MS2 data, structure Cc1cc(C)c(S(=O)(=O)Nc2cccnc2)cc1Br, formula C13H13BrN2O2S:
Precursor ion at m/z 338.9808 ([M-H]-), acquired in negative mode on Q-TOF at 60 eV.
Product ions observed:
strong (>30%): 78.9188 [Br-] 93.0461 [C5H5N2-]
medium (5-30%): 91.0295 [C5H3N2-]
